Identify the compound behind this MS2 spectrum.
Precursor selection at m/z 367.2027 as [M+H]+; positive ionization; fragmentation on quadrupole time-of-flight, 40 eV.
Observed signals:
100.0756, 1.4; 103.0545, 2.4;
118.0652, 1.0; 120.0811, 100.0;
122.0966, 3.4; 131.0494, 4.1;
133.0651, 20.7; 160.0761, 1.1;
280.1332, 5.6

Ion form [M+H]+; neutral M computed as 367.2027 - 1.0073 = 366.1954.
Candidates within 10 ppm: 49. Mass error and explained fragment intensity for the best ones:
C19H27FN2O4 -0.2 ppm, 96%
C22H26N2O3 +3.0 ppm, 100%
C17H27ClN6O +5.3 ppm, 100%
C16H27N6O2P +5.8 ppm, 100%
C15H23FN8O2 +7.2 ppm, 100%
Rather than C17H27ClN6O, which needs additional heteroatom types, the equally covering C22H26N2O3 is selected (+3.0 ppm, RDBE 11).
Fragment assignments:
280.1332 C18H18NO2+, loss of morpholine (C4H9NO)
133.0651 C9H9O+, loss of C13H18N2O2
131.0494 C9H7O+, loss of C13H20N2O2
122.0966 C8H12N+, loss of C14H15NO3
120.0811 C8H10N+, loss of C14H17NO3
Solution: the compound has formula C22H26N2O3 and SMILES O=C(Cc1ccc2c(c1)CCO2)Nc1ccc(CCN2CCOCC2)cc1.
